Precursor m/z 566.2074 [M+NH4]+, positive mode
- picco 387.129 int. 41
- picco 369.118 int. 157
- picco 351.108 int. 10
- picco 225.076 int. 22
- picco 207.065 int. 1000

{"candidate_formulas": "C23H32O15 (-1.0 ppm), C22H27F3N4O9 (+1.0 ppm), C33H28ClF3O2 (+1.1 ppm), C22H26F5N6O3P (+2.1 ppm), C15H24F4N10O8 (+3.8 ppm); 302 CHNOPSFCl formulas within 5 ppm", "formula": "C23H32O15", "smiles": "COc1cc(C=CC(=O)OCC2OC(OC3(CO)OC(CO)C(O)C3O)C(O)C(O)C2O)cc(OC)c1O", "name": "Sibiricose A1", "main_genus": "Polygala", "instrument": "Orbitrap ID-X", "collision_energy": "NCE 20%"}
